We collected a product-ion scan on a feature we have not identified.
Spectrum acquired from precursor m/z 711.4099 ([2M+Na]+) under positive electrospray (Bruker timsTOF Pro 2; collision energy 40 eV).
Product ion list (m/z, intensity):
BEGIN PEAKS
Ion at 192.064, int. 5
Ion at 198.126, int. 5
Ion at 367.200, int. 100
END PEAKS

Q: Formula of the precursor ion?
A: C40H56N4NaO6+
Q: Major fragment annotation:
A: 367.200 C20H28N2NaO3+; 198.126 C12H17NNa+; 192.064 C8H11NNaO3+
Q: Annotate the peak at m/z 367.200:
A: C20H28N2NaO3+
Q: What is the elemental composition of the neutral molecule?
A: C20H28N2O3
Q: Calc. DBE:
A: 8
Q: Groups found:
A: carboxylic acid; urea; benzene ring; pyrrolidine
Q: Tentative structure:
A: CCc1ccc(C2CCN(C(=O)NC3CCC(C(=O)O)CC3)C2)cc1
